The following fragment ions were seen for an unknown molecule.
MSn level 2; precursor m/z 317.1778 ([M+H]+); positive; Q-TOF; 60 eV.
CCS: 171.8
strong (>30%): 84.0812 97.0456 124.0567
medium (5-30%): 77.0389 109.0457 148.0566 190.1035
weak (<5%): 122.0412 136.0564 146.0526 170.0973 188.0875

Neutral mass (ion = [M+H]+): 317.1778 - 1.0073 = 316.1705 Da.
Searched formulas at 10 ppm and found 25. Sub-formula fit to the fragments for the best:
C14H22F2N4O2 -1.8 ppm, 88%
C17H21FN4O +1.8 ppm, 100%
C15H26FN2O2P -3.4 ppm, 88%
C10H18F2N10 +6.7 ppm, 100%
C14H25FN4OS -8.8 ppm, 87%
Fragment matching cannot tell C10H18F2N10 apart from C17H21FN4O; the correct formula is C17H21FN4O (+1.8 ppm, RDBE 9).
Subformula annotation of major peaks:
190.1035 C12H13FN+, loss of C5H9N3O
188.0875 C12H11FN+, loss of C5H11N3O
148.0566 C9H7FN+, loss of C8H15N3O
136.0564 C8H7FN+, loss of C9H15N3O
124.0567 C7H7FN+, loss of C10H15N3O
109.0457 C7H6F+, loss of C10H16N4O; fluorobenzyl
97.0456 C6H6F+, loss of C11H16N4O
84.0812 C5H10N+, loss of C12H12FN3O
77.0389 C6H5+, loss of C11H17FN4O; phenyl
Parts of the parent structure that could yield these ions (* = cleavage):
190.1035 *CC1CCCN1C(*)c1ccc(F)cc1
188.0875 *CC1CCCN1C(*)c1ccc(F)cc1
109.0457 *C(*)c1ccc(F)cc1
97.0456 *c1ccc(F)cc1
The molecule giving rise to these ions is N1(C(C(N)=O)c2ccc(F)cc2)CCCC1Cn1cc(C)cn1 (C17H21FN4O).
